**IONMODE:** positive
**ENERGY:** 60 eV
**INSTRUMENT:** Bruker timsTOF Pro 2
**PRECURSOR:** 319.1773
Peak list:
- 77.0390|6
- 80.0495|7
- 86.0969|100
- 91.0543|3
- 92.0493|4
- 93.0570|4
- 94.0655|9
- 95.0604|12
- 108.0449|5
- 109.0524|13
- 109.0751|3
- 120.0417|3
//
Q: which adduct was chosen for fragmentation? [M+H]+. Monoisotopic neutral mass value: 318.1692. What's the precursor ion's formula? C16H23N4O3+. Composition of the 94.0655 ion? C6H8N+. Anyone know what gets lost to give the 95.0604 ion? C11H16N2O3. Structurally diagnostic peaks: 77.0390 = phenyl. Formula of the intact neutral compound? C16H22N4O3. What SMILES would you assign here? Cc1noc(COc2ccc(NC(=O)CN(C)C(C)C)cc2)n1.
